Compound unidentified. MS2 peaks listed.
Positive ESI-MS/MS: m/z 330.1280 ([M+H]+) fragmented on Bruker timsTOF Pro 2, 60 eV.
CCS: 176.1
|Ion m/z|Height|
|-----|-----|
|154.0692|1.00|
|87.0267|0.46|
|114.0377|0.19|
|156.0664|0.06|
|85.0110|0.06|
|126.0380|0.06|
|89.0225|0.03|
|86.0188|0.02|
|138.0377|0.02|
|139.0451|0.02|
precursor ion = C17H20N3O2S+
formula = C17H19N3O2S
groups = amide; benzene ring; thiazole
smiles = Cc1nc(C(C)(C)NC(=O)Cc2noc3ccccc23)sc1C
name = 2-(1,2-benzoxazol-3-yl)-N-[2-(4,5-dimethyl-1,3-thiazol-2-yl)propan-2-yl]acetamide
